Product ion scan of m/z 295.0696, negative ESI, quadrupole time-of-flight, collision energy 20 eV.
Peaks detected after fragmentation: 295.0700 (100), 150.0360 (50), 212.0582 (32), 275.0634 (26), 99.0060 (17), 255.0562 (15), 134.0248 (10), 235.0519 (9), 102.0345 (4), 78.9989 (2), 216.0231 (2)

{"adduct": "[M-H]-", "formula": "C14H11F3N2O2", "smiles": "O=C(Nc1ccccc1OCC(F)(F)F)c1ccncc1"}
